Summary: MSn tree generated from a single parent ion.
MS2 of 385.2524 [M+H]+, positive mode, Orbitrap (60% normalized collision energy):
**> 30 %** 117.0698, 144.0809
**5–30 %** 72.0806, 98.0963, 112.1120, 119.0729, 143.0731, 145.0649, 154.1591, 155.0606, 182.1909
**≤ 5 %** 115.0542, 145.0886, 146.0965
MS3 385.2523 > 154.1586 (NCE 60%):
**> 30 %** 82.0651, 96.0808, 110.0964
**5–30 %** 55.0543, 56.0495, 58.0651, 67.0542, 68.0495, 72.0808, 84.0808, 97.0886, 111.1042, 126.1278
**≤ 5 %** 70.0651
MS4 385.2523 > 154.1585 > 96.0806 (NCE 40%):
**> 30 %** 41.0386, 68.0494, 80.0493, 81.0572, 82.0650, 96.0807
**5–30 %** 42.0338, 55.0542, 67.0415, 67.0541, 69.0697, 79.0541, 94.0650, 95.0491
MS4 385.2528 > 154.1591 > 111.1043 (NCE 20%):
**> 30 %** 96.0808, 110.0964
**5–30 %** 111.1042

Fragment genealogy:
C20H37N2O3S+ -(C10H17NO3S)-> C10H20N+ -(C4H10)-> C6H10N+
C20H37N2O3S+ -(C10H17NO3S)-> C10H20N+ -(C3H7)-> C7H13N+
{"formula": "C20H36N2O3S", "smiles": "CCCCCCCN(CC)CCCC(O)c1ccc(NS(C)(=O)=O)cc1", "name": "Ibutilide"}
